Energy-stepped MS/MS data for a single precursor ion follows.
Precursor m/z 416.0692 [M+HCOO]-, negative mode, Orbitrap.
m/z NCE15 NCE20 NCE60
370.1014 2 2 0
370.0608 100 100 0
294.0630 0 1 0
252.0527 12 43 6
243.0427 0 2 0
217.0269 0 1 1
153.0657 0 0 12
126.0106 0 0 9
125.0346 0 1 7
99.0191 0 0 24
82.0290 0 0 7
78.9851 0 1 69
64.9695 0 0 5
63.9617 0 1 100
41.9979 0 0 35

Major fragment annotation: 41.9979 CNO-
So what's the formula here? C15H18ClN3O4S
Give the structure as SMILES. C(C(=O)NC1CCS(=O)(=O)C1)N1CCN(c2cccc(Cl)c2)C1=O
